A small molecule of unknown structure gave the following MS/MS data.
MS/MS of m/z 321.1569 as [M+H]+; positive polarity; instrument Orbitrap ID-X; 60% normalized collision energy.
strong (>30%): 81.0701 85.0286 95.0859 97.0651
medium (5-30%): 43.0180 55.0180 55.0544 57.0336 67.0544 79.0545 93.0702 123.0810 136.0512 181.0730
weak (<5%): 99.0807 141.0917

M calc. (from [M+H]+): 321.1569 - 1.0073 = 320.1496 Da
Exam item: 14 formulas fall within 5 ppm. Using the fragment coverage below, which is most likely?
C12H21FN4O5 +0.1 ppm, 96%
C13H25N2O5P -1.5 ppm, 96%
C14H25ClN2O4 -2.1 ppm, 96%
C15H20N4O4 +3.6 ppm, 100%
C13H22F2N4OS +4.3 ppm, 87%
Top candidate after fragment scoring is C15H20N4O4 at +3.6 ppm with RDBE 8.
Peak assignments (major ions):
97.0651 C6H9O+, loss of C9H12N4O3
95.0859 C7H11+, loss of C8H10N4O4
85.0286 C4H5O2+, loss of C11H16N4O2
81.0701 C6H9+, loss of C9H12N4O4
67.0544 C5H7+, loss of C10H14N4O4
Annotated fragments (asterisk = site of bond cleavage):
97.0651 *CC1CCCCO1
85.0286 *CCC(=O)OC*
Result: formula C15H20N4O4, SMILES Cn1ncc2c(=O)[nH]c(COC(=O)CCC3CCCCO3)nc21
